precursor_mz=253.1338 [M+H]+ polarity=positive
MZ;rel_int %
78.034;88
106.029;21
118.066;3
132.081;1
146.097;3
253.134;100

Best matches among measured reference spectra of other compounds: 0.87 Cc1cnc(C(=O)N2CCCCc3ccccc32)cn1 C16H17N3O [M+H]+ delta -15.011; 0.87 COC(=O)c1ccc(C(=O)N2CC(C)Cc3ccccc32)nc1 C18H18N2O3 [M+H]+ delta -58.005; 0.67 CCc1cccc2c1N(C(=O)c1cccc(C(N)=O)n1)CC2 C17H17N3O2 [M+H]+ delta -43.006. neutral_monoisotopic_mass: 252.1263. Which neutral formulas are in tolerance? C16H16N2O (+1.0 ppm), C8H20N4O3S (+3.6 ppm), C11H16F4N2 (+6.2 ppm); 12 CHNOPSFCl formulas within 10 ppm. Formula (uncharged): C16H16N2O. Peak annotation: 146.097 C10H12N+, 106.029 C6H4NO+, 78.034 C5H4N+. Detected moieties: amide; benzene ring; pyridine. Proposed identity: 1-(pyridine-2-carbonyl)-2,3,4,5-tetrahydro-1H-1-benzazepine. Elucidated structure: O=C(c1ccccn1)N1CCCCc2ccccc21. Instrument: Bruker timsTOF Pro 2. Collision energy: stepped 20/40/60 eV. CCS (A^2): 157.0.
